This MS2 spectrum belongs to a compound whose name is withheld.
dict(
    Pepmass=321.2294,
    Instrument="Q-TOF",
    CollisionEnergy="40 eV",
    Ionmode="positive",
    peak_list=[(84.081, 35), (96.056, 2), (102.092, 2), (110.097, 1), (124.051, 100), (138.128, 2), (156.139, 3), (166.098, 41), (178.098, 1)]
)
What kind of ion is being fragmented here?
[M+H]+
Formula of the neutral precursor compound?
C17H28N4O2
Which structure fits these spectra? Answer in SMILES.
Cc1cc(NC(=O)N2CCC(OC3CCC3)CC2)nn1C(C)C
